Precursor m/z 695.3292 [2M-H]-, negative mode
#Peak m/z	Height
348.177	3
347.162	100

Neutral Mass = 348.1685
Formula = C18H24N2O5
Fragments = 347.162 C18H23N2O5-
Instrument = Bruker timsTOF Pro 2
Collision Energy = 20 eV
Ccs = 256.1
